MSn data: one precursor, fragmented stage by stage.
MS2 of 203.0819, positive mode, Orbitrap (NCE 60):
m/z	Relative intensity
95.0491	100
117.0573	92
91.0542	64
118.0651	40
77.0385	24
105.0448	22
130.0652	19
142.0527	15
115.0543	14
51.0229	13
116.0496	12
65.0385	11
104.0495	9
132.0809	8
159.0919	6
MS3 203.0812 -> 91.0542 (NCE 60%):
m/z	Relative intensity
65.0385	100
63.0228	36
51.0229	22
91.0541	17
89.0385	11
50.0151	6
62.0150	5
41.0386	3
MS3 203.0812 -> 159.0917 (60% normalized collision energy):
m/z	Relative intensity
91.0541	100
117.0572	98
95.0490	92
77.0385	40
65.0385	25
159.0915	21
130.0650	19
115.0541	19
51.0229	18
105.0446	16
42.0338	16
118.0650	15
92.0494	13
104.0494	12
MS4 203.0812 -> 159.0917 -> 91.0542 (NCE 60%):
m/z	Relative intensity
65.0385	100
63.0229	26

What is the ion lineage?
C11H11N2O2+ -(CO2)-> C10H11N2+
Adduct	[M+H]+
Formula	C11H10N2O2
Smiles	Cc1c(C(=O)O)cnn1-c1ccccc1
